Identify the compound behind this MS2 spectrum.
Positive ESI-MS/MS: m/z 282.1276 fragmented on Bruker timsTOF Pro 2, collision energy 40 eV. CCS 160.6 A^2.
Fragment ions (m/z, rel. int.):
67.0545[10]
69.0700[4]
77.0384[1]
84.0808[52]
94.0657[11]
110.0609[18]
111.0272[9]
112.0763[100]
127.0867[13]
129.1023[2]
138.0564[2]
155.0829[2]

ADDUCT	[M+H]+
FORMULA	C13H19N3O2S
SMILES	NC(=O)C1CCN(C(=O)NCCc2cccs2)CC1
